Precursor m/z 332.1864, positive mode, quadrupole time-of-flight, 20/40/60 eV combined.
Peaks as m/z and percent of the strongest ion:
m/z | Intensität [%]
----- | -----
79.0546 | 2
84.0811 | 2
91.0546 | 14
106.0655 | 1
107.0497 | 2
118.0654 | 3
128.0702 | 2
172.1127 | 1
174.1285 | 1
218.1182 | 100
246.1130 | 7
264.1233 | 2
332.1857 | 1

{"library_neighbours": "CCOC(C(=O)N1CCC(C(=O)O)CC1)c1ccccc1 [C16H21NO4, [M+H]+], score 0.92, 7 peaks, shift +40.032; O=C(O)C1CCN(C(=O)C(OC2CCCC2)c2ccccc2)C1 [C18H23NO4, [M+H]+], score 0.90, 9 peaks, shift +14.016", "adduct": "[M+H]+", "neutral_mass": "331.1784", "candidate_formulas": "C19H25NO4 (+2.3 ppm), C9H23F2N7O4 (+3.5 ppm), C14H25F4NO3 (+6.2 ppm); 26 CHNOPSFCl formulas within 10 ppm", "formula": "C19H25NO4", "fragments": "246.1130 C14H16NO3+; 218.1182 C13H16NO2+; 91.0546 C7H7+", "diagnostic_ions": "91.0546 = benzyl/tropylium; 84.0811 = tetrahydropyridinium (piperidine type)", "rdbe": "8", "groups": "carboxylic acid; amide; benzene ring; piperidine", "smiles": "c1ccc(C(OC2CCCC2)C(=O)N2CCCC(C(=O)O)C2)cc1"}
